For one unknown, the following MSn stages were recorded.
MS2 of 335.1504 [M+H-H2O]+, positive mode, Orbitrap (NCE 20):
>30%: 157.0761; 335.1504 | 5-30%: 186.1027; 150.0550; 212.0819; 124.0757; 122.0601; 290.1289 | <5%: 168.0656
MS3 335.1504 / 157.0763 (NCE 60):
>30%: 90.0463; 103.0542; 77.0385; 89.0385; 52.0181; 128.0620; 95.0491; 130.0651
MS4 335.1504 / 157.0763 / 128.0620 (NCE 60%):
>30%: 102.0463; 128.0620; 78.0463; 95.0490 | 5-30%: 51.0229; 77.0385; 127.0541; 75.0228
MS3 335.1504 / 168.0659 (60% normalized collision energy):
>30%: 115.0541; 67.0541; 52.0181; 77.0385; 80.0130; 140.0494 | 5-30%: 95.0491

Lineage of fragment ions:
C19H19N4O2+, minus C9H10N2O2 gives C10H9N2+, minus HN2 gives C10H8+
Formula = C19H20N4O3
Smiles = O=C(NCC(O)c1ccc(-n2cccn2)cc1)c1noc2c1CCCC2
